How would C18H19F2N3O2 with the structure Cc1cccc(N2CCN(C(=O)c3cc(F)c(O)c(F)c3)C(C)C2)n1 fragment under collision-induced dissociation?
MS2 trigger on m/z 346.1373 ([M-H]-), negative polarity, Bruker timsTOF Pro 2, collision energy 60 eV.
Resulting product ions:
# m/e	Relative
100.014	0.08
108.003	0.04
127.001	0.08
128.008	1.00
129.016	0.17
142.024	0.05
156.002	0.04
210.037	0.05
